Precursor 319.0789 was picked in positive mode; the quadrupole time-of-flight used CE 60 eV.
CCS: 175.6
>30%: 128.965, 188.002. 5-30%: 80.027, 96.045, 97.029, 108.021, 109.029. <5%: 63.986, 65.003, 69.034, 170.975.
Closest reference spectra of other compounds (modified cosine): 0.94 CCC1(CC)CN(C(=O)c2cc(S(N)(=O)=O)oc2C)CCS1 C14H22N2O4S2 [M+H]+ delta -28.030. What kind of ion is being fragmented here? [M+H]+. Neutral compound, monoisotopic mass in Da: 318.0708. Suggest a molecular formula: C12H18N2O4S2. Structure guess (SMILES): CCC1CN(C(=O)c2cc(S(N)(=O)=O)oc2C)CCS1.
